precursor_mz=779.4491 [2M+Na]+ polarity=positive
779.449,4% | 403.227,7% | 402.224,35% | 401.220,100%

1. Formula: C24H30N2O2
2. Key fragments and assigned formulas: 401.220 C24H30N2NaO2+
3. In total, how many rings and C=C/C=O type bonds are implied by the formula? 11
4. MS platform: Bruker timsTOF Pro 2
5. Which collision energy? 20 eV
6. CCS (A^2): 275.7
